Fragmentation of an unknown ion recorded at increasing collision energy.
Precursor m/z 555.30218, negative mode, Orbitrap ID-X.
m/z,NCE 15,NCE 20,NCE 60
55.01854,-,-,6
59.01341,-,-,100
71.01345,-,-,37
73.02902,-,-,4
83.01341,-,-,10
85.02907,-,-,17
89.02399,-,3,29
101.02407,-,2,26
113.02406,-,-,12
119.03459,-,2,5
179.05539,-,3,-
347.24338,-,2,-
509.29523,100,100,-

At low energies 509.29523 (C24H45O11-) dominates the spectrum; 59.01341 (C2H3O2-) does so at high energies.
1. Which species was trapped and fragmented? [M+HCOO]-
2. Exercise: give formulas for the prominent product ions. 509.29523 C24H45O11-; 113.02406 C5H5O3-; 101.02407 C4H5O3-; 89.02399 C3H5O3-; 85.02907 C4H5O2-; 83.01341 C4H3O2-; 71.01345 C3H3O2-; 59.01341 C2H3O2-
3. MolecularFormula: C24H46O11
4. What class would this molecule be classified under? Fatty acyl glycosides
5. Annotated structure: CCCCCCCCCCCCOC1OC(CO)C(OC2OC(CO)C(O)C(O)C2O)C(O)C1O
